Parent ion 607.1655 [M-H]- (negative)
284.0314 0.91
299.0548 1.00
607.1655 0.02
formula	C28H32O15
class	Flavonoid glycosides
smiles	COc1ccc(-c2cc(=O)c3c(O)cc(OC4OC(COC5OC(C)C(O)C(O)C5O)C(O)C(O)C4O)cc3o2)cc1O
name	diosmin
reported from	Citrus reticulata, Citrus deliciosa, Pratia nummularia, Mentha x piperita, among others
instrument	Orbitrap ID-X
collision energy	NCE 20/30/60 merged
